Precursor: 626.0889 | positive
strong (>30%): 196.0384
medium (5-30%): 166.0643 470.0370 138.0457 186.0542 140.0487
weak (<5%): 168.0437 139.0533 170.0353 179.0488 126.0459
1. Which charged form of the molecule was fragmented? [M+H]+
2. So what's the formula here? C26H17ClF9N3O3
3. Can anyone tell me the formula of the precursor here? C26H18ClF9N3O3+
4. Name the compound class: Naphthalenes / Naphthalenecarboxylic acids and derivatives
5. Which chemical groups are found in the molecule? amide; benzene ring; trifluoromethyl; aryl chloride
6. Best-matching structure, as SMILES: O=C(CNC(=O)c1ccc(C2=NOC(c3cc(Cl)cc(C(F)(F)F)c3)(C(F)(F)F)C2)c2ccccc12)NCC(F)(F)F
7. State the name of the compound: Afoxolaner
8. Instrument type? Orbitrap ID-X
9. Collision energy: stepped or merged NCE 15/20/60
